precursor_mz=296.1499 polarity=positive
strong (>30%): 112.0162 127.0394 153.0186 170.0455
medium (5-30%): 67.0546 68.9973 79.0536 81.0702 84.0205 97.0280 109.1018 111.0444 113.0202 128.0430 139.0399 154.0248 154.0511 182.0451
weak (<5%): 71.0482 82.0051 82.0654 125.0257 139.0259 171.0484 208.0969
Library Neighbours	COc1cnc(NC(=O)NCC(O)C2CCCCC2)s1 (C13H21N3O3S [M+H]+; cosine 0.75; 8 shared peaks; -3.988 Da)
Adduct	[M+H]+
Candidate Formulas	C8H21N7O3S (-0.1 ppm), C16H25NS2 (-0.7 ppm), C15H21NO5 (+2.2 ppm), C13H23F2NO2S (+2.9 ppm), C8H19ClFN9 (-3.3 ppm); 18 CHNOPSFCl formulas within 10 ppm
Formula	C15H21NO5
Rdbe	6
Smiles	COc1coc(C(=O)NCC2CC(C)OC(C)C2)cc1=O
Instrument	Bruker timsTOF Pro 2
Collision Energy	40 eV
Ccs	177.6
